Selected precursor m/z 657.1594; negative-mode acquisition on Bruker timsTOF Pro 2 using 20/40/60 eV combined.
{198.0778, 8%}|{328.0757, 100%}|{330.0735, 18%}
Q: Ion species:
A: [2M-H]-
Q: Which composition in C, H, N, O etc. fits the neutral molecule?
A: C15H17ClFNO4
Q: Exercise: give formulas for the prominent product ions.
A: 328.0757 C15H16ClFNO4-
